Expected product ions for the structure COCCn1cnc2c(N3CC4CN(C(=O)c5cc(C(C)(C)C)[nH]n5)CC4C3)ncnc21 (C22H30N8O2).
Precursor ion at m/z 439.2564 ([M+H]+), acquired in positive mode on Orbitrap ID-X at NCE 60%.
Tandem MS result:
# +++ (over 30%)
151.0866 [C8H11N2O+], 169.0972, 289.1776 [C14H21N6O+]
# ++ (5 to 30%)
179.0929 [C8H11N4O+], 220.1193 [C10H14N5O+], 244.1196 [C12H14N5O+]
# + (up to 5%)
44.0496 [C2H6N+], 96.0807 [C6H10N+], 186.0774 [C9H8N5+], 206.1040 [C9H12N5O+], 231.1352 [C11H15N6+], 246.1352 [C12H16N5O+]
